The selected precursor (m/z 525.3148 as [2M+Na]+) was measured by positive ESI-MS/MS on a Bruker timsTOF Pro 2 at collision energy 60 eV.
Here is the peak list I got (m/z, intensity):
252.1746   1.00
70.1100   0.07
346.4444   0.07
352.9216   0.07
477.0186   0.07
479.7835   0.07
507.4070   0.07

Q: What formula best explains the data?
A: C13H21N3O2
Q: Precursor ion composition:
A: C26H42N6NaO4+
Q: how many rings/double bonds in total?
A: 5
